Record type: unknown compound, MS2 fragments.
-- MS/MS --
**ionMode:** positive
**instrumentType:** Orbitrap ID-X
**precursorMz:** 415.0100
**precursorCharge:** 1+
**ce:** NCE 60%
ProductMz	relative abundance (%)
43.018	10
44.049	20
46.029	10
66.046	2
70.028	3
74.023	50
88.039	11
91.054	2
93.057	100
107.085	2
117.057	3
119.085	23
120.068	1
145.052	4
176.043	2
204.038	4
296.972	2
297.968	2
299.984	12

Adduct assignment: [M+H]+
Composition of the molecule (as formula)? C16H13BrF2N2O4
What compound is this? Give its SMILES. NC(CC(=O)Nc1ccc(Oc2cc(F)c(F)cc2Br)cc1)C(=O)O
